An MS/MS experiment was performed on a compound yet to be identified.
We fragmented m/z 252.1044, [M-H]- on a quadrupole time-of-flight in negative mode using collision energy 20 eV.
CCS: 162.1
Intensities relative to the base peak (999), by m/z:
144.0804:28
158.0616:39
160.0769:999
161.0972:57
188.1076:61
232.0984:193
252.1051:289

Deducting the [M-H]- adduct from the precursor gives 252.1044 + 1.0073 = 253.1117 Da.
Formula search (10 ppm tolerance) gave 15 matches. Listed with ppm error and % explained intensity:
C13H16FNO3 +1.0 ppm, 100%
C6H16FN7OS -1.7 ppm, 100%
C8H17ClFN5O +4.4 ppm, 100%
C6H13F2N7O2 +7.1 ppm, 100%
C11H13F2N5 -8.8 ppm, 100%
Fragment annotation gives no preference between C13H16FNO3 and C11H13F2N5; C13H16FNO3 is the formula (+1.0 ppm, RDBE 6).
Main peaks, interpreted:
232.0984 C13H14NO3-, loss of hydrogen fluoride (FH)
188.1076 C12H14NO-, loss of CHFO2
160.0769 C10H10NO-, loss of C3H5FO2
158.0616 C10H8NO-, loss of C3H7FO2
Parts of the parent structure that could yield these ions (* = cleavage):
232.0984 *c1ccccc1C(C)(C)C(=O)NC(C)C(=O)O
188.1076 *c1ccccc1C(C)(C)C(=O)NC(*)C
160.0769 *NC(=O)C(C)(C)c1ccccc1*
158.0616 *NC(=O)C(C)(C)c1ccccc1*
Our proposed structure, O=C(NC(C)C(=O)O)C(C)(C)c1ccccc1F, matches the formula C13H16FNO3.
